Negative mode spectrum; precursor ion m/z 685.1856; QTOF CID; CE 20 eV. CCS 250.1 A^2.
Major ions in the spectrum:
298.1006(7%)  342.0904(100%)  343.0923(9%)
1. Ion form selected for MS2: [2M-H]-
2. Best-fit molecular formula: C17H14FN3O4
3. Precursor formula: C34H27F2N6O8-
